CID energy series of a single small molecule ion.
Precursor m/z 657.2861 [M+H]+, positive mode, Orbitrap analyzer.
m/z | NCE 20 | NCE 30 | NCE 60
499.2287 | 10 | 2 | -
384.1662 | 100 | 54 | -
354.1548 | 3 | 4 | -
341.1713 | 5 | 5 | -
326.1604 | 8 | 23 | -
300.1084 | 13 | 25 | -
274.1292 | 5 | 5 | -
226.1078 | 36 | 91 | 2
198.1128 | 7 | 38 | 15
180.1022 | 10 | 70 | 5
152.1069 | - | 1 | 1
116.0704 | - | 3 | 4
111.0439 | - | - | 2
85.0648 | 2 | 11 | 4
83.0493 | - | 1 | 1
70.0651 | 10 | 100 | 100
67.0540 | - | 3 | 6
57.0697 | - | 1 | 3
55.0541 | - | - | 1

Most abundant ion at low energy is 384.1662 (C18H26NO8+); at high energy it is 70.0651 (C4H8N+).
Note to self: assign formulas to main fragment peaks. 384.1662 C18H26NO8+, 326.1604 C16H24NO6+, 300.1084 C13H18NO7+, 226.1078 C11H16NO4+, 198.1128 C10H16NO3+, 180.1022 C10H14NO2+, 85.0648 C5H9O+, 70.0651 C4H8N+
What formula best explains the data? C30H44N2O14
What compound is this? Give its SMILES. O=C(OCOC(=O)OC1CCOCC1)C1CCCN1C(=O)CCCCC(=O)N1CCCC1C(=O)OCOC(=O)OC1CCOCC1
Assigned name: amyloid P-IN-1
